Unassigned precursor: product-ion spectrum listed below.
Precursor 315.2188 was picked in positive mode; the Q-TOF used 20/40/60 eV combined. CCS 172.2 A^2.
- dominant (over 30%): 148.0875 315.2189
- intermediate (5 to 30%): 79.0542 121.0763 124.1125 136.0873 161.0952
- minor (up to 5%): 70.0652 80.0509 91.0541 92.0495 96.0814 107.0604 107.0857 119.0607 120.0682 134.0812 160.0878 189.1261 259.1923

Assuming [M+H]+, what neutral mass results? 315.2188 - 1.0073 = 314.2115 Da.
Candidates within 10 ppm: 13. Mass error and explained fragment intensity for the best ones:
C15H27FN4O2 -0.9 ppm, 45%
C16H31N2O2P -2.5 ppm, 35%
C18H26N4O +2.7 ppm, 91%
C11H23FN10 +7.7 ppm, 91%
C15H30N4OS -8.0 ppm, 42%
Equal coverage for C18H26N4O and C11H23FN10 in the MS/MS; the formula we report is C18H26N4O (+2.7 ppm, RDBE 8).
With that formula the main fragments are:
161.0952 C11H13O+, loss of C7H14N4
148.0875 C8H10N3+, loss of C10H17NO
136.0873 C7H10N3+, loss of C11H17NO
124.1125 C8H14N+, loss of C10H13N3O
121.0763 C7H9N2+, loss of C11H18N2O
119.0607 C7H7N2+, loss of C11H20N2O
79.0542 C6H7+, loss of C12H20N4O
The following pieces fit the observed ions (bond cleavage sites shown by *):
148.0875 *CN(*)c1ncnc2c1CCC2
136.0873 *N(*)c1ncnc2c1CCC2
121.0763 *c1ncnc2c1CCC2
119.0607 *c1ncnc2c1CCC2
Conclusion: 1-(1'-{5H,6H,7H-cyclopenta[d]pyrimidin-4-yl}-[2,2'-bipyrrolidin]-1-yl)propan-1-one, C18H26N4O, CCC(=O)N1CCCC1C1CCCN1c1ncnc2c1CCC2.
